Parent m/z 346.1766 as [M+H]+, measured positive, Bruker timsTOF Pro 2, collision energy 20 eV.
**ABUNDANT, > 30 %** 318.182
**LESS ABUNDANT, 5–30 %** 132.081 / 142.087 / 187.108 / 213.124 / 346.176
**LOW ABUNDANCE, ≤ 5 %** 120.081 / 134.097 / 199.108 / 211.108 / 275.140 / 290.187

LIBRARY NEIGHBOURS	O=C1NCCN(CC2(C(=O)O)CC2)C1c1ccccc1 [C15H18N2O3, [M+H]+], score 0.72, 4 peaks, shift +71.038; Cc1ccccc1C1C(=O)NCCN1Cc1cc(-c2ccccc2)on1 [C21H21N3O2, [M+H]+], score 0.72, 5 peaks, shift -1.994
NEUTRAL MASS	345.1689
CANDIDATE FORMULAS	C9H25FN7O4P (+1.0 ppm), C18H23N3O4 (+1.4 ppm), C16H28NO5P (-3.4 ppm), C18H23F4NO (-6.5 ppm), C11H28FN5O2S2 (+7.2 ppm); 48 CHNOPSFCl formulas within 10 ppm
FORMULA	C18H23N3O4
FRAGMENTS	318.182 C17H24N3O3+, 213.124 C10H17N2O3+, 199.108 C9H15N2O3+, 187.108 C8H15N2O3+, 142.087 C7H12NO2+, 134.097 C9H12N+, 132.081 C9H10N+, 120.081 C8H10N+
GROUPS	carboxylic acid, lactam, tertiary amine, benzene ring, piperazine
SMILES	O=C(O)CN1CCCCC(N2CCN(c3ccccc3)C(=O)C2)C1=O
